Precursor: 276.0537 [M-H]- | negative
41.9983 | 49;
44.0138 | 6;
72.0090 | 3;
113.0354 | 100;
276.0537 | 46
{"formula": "C13H12ClN3O2", "fragments": "113.0354 C4H5N2O2-; 44.0138 CH2NO-; 41.9983 CNO-", "rdbe": "9", "smiles": "CN1C(=O)NC(Cc2c[nH]c3c(Cl)cccc23)C1=O", "name": "Necrostatin 2", "instrument": "Orbitrap ID-X, MSn scans merged into one pseudo-MS2", "collision_energy": "NCE 20/30/40/60 merged"}
